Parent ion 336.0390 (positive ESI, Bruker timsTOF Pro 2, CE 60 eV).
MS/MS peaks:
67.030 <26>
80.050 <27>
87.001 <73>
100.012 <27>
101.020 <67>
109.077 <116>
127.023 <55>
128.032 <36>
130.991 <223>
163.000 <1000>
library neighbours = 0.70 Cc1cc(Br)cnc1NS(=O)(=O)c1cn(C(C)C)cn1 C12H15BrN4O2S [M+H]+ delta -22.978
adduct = [M+H]+
neutral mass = 335.0307
candidate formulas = C12H12ClF2N3O2S (+3.1 ppm), C9H11Cl2N7O3 (+5.0 ppm), C11HF4N9 (+7.8 ppm), C10H6FN9O2S (-9.5 ppm); 99 CHNOPSFCl formulas within 10 ppm
formula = C12H12ClF2N3O2S
groups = aniline nitrogen, sulfonamide, benzene ring, imidazole, aryl fluoride, aryl chloride
smiles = CC(C)n1cnc(S(=O)(=O)Nc2cc(F)c(F)cc2Cl)c1
